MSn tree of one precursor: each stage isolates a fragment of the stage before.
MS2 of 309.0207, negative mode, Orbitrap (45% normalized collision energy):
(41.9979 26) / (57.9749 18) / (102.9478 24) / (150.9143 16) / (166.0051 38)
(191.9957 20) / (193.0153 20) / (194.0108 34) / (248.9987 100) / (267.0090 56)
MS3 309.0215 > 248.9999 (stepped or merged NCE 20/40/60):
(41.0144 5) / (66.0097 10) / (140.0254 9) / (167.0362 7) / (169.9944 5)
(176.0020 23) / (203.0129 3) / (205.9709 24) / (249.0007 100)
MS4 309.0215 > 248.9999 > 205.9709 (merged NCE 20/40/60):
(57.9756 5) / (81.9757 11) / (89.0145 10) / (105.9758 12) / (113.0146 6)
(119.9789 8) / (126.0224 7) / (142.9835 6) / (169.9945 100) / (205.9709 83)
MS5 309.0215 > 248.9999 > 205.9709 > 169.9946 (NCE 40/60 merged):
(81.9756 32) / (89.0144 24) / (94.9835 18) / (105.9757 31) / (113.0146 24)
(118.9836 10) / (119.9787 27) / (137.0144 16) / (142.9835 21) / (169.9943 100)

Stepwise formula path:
C12H10ClN4O2S- -(C2H4O2)-> C10H6ClN4S- -(CH3N2)-> C9H3ClN2S- -(ClH)-> C9H2N2S-
Adduct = [M-H]-
Formula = C12H11ClN4O2S
Smiles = CSc1nc(=O)c(-c2cc(Cl)ccc2NC(C)=O)n[nH]1
